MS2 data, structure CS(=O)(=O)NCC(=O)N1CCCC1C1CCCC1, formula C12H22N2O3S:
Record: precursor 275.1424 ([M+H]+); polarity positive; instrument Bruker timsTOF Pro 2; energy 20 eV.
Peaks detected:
275.143 100 C12H23N2O3S+
197.166 5 C11H21N2O+
179.155 7 C11H19N2+
165.034 20
162.129 3 C11H16N+
153.034 25
150.129 5 C10H16N+
140.144 22 C9H18N+
123.118 22 C9H15+
108.012 7 C2H6NO2S+
81.070 19 C6H9+
69.045 4 C3H5N2+
Ion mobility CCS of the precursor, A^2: 163.1
